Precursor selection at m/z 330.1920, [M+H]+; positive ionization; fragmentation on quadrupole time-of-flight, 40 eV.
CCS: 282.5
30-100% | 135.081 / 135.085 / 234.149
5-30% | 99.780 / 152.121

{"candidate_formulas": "C12H24ClN9 (+1.2 ppm), C17H23N5O2 (-1.4 ppm), C9H25ClFN9O (-2.2 ppm), C14H24FN5O3 (-4.8 ppm), C17H28FNO2S (+6.8 ppm); 25 CHNOPSFCl formulas within 10 ppm", "formula": "C17H23N5O2", "smiles": "Cc1ccccc1OCCN1CCCC(n2cnc(C(N)=O)n2)C1"}
